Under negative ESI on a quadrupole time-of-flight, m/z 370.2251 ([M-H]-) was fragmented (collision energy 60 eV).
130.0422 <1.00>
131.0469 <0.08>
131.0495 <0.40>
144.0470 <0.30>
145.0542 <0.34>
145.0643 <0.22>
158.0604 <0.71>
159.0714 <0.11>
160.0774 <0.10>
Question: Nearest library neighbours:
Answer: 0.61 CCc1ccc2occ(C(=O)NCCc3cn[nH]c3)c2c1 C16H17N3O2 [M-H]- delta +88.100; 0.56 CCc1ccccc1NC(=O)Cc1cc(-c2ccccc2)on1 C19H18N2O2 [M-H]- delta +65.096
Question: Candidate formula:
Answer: C20H29N5O2
Question: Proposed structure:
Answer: COc1ccc(C)c(-c2cn(CC(=O)NC3CCN(C(C)C)CC3)nn2)c1
